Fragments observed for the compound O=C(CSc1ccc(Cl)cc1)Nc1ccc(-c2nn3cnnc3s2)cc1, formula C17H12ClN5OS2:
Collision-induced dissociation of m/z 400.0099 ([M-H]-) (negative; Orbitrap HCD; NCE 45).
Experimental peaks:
98.9891	999
142.9721	740 <C6H4ClS->
156.9877	188 <C7H6ClS->
182.9668	117 <C8H4ClOS->
216.0341	98
57.9752	77 <CNS->
117.0453	67
99.9969	59
158.0350	45
143.0247	42
134.0065	42 <C7H4NS->
232.9950	40
